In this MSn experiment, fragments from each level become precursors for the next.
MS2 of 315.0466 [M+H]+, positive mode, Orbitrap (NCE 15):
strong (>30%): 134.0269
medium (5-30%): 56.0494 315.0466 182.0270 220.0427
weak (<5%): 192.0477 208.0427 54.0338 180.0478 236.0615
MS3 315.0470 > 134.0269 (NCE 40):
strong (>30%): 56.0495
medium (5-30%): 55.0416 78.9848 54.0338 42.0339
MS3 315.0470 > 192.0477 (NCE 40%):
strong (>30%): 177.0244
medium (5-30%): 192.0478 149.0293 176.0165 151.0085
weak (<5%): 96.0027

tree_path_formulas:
C12H15N2O4S2+ -(C8H7NO2S)-> C4H8NO2S+
C12H15N2O4S2+ -(C2H5NO3S)-> C10H10NOS+
1. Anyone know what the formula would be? C12H14N2O4S2
2. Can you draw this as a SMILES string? COc1cccc2sc(OC3CN(S(C)(=O)=O)C3)nc12
